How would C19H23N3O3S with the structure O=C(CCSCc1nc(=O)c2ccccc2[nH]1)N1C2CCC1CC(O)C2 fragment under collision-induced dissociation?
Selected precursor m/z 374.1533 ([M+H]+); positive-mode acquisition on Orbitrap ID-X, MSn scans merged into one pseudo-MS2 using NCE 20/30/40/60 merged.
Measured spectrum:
68.0493;23 = C4H6N+, 128.1069;19 = C7H14NO+, 129.0446;24 = C8H5N2+, 160.0630;28 = C9H8N2O+, 182.1176;100 = C10H16NO2+, 193.0430;96 = C9H9N2OS+, 214.0897;20 = C10H16NO2S+, 247.0537;29 = C12H11N2O2S+
